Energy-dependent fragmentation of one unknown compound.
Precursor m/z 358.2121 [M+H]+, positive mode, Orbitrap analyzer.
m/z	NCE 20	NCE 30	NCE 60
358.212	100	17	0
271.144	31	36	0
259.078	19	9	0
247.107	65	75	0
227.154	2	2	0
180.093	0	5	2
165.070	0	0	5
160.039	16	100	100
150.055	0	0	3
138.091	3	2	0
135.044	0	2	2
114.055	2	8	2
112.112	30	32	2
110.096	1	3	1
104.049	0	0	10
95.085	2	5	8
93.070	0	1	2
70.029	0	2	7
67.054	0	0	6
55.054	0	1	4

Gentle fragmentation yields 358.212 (C20H28N3O3+) as the main ion, while stronger fragmentation makes 160.039 (C9H6NO2+) the main ion.
Q: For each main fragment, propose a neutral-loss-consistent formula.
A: 271.144 C16H19N2O2+; 247.107 C13H15N2O3+; 160.039 C9H6NO2+; 112.112 C7H14N+
Q: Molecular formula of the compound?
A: C20H27N3O3
Q: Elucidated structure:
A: Cc1cc(C(=O)N2CCOCC2)ccc1NC(=O)N1CCC(C2CC2)C1
